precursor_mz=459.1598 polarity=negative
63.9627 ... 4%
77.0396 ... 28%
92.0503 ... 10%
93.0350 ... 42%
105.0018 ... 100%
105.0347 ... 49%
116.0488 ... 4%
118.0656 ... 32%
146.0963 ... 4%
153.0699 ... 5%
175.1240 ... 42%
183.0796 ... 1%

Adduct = [M+HCOO]-
Candidate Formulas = C22H26N2O4S (+0.6 ppm), C18H33F2O2PS2 (-2.8 ppm), C20H29ClFN2O2P (-5.6 ppm), C22H27ClN4S (-7.0 ppm), C18H27F4O4P (+7.9 ppm); 156 CHNOPSFCl formulas within 10 ppm
Formula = C22H26N2O4S
Smiles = O=C(NC1CCN(S(=O)(=O)C2CC2)CC1)C(Oc1ccccc1)c1ccccc1
Instrument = Bruker timsTOF Pro 2
Collision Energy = 60 eV
Ccs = 207.3
